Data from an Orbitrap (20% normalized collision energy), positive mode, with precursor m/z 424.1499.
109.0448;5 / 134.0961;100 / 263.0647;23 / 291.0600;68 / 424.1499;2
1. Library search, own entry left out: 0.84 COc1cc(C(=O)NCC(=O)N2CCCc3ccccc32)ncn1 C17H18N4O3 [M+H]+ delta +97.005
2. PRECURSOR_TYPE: [M+H]+
3. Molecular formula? C23H22FN3O2S
4. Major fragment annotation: 291.0600 C14H12FN2O2S+, 263.0647 C13H12FN2OS+, 134.0961 C9H12N+, 109.0448 C7H6F+
5. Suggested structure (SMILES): Cc1[nH]c(SCc2ccccc2F)nc(=O)c1CC(=O)N1CCc2ccccc2C1
